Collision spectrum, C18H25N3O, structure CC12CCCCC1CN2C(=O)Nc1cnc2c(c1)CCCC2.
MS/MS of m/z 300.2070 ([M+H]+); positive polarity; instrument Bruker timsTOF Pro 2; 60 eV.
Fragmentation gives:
**strong (>30%)** 175.088 [C10H11N2O+]	147.056 [C8H7N2O+]
**medium (5-30%)** 149.109 [C9H13N2+]	133.041 [C7H5N2O+]	121.078 [C7H9N2+]	107.061 [C6H7N2+]
**weak (<5%)** 173.072 [C10H9N2O+]	159.056 [C9H7N2O+]	105.047 [C6H5N2+]
Collision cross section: 184.5
